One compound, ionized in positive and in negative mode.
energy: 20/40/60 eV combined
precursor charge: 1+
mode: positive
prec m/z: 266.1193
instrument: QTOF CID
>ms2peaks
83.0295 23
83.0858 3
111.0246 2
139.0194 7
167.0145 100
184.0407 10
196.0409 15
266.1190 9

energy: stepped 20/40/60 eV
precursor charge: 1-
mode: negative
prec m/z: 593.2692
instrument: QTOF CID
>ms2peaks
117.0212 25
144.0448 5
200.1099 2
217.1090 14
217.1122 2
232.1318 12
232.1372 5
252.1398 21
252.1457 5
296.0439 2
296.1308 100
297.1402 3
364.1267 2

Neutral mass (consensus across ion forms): 297.1382 from 266.1193 as [M+H-CH3OH]+; 297.1382 from 593.2692 as [2M-H]-
Top-ranked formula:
C15H20FNO4
Annotate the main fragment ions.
from the [M+H-CH3OH]+ precursor, 196.0409 C9H7FNO3+; 184.0407 C8H7FNO3+; 167.0145 C8H4FO3+; 139.0194 C7H4FO2+
Structure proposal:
COC(CNC(=O)c1ccc(C(=O)O)cc1F)C(C)(C)C
